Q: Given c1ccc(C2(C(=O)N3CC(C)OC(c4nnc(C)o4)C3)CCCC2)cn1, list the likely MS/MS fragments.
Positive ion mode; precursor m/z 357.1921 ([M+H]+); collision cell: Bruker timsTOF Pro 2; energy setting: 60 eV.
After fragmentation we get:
strong (>30%): 92.0498 [C6H6N+] 146.0967 [C10H12N+]
medium (5-30%): 117.0578 [C8H7N+] 118.0652 [C8H8N+] 130.0655 [C9H8N+] 131.0731 [C9H9N+] 144.0811 [C10H10N+]
weak (<5%): 65.0386 [C5H5+]
Ion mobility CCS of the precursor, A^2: 178.9
